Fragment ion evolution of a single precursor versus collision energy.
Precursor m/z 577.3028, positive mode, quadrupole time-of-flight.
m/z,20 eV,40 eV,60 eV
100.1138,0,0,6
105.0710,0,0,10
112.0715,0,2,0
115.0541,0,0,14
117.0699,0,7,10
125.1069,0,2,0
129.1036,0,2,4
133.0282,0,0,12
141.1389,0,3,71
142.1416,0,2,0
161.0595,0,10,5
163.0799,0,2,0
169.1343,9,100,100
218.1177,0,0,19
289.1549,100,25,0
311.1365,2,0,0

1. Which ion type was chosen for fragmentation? [2M+H]+
2. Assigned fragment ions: 289.1549 C16H21N2O3+, 218.1177 C13H16NO2+, 161.0595 C10H9O2+, 133.0282 C8H5O2+, 115.0541 C9H7+
3. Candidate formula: C16H20N2O3
4. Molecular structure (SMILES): C1CC1Oc1ccccc1C(=O)N1CCN(C)C(=O)C1C
5. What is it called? 4-(2-cyclopropoxybenzoyl)-1,3-dimethylpiperazin-2-one
